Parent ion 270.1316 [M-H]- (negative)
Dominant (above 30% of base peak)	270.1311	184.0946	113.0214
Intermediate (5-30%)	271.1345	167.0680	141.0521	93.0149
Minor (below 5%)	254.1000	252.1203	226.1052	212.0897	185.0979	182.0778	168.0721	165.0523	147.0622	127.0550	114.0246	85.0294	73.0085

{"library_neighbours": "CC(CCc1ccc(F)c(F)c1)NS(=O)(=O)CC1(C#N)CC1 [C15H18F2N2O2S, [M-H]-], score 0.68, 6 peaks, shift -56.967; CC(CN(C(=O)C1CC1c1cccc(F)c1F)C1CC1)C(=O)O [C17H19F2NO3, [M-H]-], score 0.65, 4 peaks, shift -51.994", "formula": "C14H19F2NO2", "precursor_ion": "C14H18F2NO2-", "fragments": "184.0946 C10H12F2N-; 167.0680 C10H9F2-; 141.0521 C8H7F2-; 113.0214 C6H3F2-; 93.0149 C6H2F-; 85.0294 C4H5O2-; 73.0085 C6H-", "groups": "amide; alcohol; benzene ring; aryl fluoride", "smiles": "CC(CCc1ccc(F)c(F)c1)NC(=O)C(C)(C)O", "name": "N-[4-(3,4-difluorophenyl)butan-2-yl]-2-hydroxy-2-methylpropanamide", "instrument": "Bruker timsTOF Pro 2", "collision_energy": "stepped 20/40/60 eV", "ccs": "162.5"}
